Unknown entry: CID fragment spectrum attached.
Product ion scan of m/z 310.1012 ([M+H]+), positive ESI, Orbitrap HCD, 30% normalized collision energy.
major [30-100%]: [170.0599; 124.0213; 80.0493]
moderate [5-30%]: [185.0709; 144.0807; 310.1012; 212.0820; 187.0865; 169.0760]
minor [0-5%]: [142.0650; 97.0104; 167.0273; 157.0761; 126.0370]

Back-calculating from [M+H]+, 310.1012 - 1.0073 yields a neutral mass of 309.0939 Da.
Of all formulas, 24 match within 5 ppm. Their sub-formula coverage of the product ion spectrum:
C9H17ClFN7S +0.2 ppm, 99%
C17H15N3OS +1.1 ppm, 100%
C14H16FN3O2S -2.6 ppm, 100%
C14H13F2N3O3 +4.6 ppm, 81%
Fragment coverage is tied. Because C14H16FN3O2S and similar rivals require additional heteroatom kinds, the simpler C17H15N3OS is chosen (+1.1 ppm; RDBE 12).
MS2 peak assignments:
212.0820 C12H10N3O+, loss of C5H6S
187.0865 C11H11N2O+, loss of C6H5NS
185.0709 C11H9N2O+, loss of C6H7NS
170.0599 C11H8NO+, loss of C6H8N2S
169.0760 C11H9N2+, loss of C6H7NOS
144.0807 C10H10N+, loss of C7H6N2OS
124.0213 C6H6NS+, loss of C11H10N2O
Fragmentation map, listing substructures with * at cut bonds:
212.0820 *C=NNC(=O)c1ccc(-n2cccc2)cc1
187.0865 *NC(=O)c1ccc(-n2cccc2)cc1
185.0709 *NC(=O)c1ccc(-n2cccc2)cc1
170.0599 *C(=O)c1ccc(-n2cccc2)cc1
Output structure Cc1ccsc1C=NNC(=O)c1ccc(-n2cccc2)cc1, formula C17H15N3OS.
